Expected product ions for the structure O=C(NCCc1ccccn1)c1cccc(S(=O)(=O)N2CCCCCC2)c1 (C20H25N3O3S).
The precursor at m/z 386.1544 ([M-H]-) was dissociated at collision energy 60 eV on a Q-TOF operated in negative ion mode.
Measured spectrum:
> 30 %: 92.051 [C6H6N-]; 162.060 [C6H12NO2S-]. 5–30 %: 63.962 [O2S-]; 64.973; 132.045 [C8H6NO-].
Collision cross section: 193.3
